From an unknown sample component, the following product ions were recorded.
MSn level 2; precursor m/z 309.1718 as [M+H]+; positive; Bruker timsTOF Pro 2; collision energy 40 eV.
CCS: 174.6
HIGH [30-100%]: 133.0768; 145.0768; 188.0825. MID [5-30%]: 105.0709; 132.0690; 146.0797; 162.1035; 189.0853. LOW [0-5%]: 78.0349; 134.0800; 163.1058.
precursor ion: C18H21N4O+
formula: C18H20N4O
rdbe: 11
groups: urea; benzene ring; pyridine; imidazole
smiles: CC(NC(=O)NCCc1cn2ccccc2n1)c1ccccc1
name: 3-(2-{imidazo[1,2-a]pyridin-2-yl}ethyl)-1-(1-phenylethyl)urea
